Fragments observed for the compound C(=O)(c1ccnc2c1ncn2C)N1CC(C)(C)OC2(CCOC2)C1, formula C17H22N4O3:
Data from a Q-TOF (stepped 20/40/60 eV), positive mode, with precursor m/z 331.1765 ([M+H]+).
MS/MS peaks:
331.1765/100 <C17H23N4O3+>
132.0563/81 <C7H6N3+>
160.0516/67 <C8H6N3O+>
313.1659/29 <C17H21N4O2+>
83.0497/17 <C5H7O+>
178.0620/10
259.1195/9 <C13H15N4O2+>
105.0458/7
150.0670/6
154.1235/6 <C9H16NO+>
91.0296/5
231.1249/5 <C12H15N4O+>
Ion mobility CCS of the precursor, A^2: 177.6
